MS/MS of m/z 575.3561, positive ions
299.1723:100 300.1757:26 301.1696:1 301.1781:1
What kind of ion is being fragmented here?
[2M+Na]+
State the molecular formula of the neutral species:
C16H24N2O2
What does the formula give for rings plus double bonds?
6
MS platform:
Bruker timsTOF Pro 2
Collision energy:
20 eV
CCS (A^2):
255.6
